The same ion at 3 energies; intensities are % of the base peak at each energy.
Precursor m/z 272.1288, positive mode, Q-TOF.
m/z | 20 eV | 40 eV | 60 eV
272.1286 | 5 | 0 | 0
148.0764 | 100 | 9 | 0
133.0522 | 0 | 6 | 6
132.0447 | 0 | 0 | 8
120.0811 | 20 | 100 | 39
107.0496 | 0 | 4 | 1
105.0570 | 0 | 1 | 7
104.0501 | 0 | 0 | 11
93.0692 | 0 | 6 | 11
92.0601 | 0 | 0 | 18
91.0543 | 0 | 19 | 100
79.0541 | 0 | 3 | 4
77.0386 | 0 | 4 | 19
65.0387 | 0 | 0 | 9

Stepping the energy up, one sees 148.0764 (C9H10NO+) lose its lead to 91.0543 (C7H7+).
{"adduct": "[M+H]+", "fragments": "148.0764 C9H10NO+, 120.0811 C8H10N+, 104.0501 C7H6N+, 93.0692 C7H9+, 91.0543 C7H7+, 77.0386 C6H5+", "formula": "C16H17NO3", "smiles": "COc1ccc(OC(=O)N(C)c2ccc(C)cc2)cc1"}
